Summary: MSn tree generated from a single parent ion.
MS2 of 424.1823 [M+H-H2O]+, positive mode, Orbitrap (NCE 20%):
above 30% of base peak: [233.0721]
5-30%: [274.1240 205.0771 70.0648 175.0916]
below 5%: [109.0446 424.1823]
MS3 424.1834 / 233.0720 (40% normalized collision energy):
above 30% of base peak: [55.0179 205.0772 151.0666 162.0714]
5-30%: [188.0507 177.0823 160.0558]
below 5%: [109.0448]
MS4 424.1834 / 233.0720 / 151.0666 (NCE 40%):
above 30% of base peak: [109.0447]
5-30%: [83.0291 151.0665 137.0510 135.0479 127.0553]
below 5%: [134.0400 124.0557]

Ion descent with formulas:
C24H24F2N3O2+, minus C12H14FN gives C12H10FN2O2+, minus C4H2O2 gives C8H8FN2+
- Determine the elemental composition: C24H25F2N3O3
- SMILES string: Cc1cc(-c2noc(CCC(=O)N3CCCC3CC(O)c3ccc(F)cc3)n2)ccc1F
